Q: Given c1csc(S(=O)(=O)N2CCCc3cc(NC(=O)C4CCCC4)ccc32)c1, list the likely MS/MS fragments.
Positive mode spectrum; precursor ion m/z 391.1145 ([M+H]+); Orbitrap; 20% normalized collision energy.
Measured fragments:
Major (30-100%): 147.0914, 149.0232, 243.1489, 391.1143
Moderate (5-30%): 57.0696, 71.0853, 327.1525
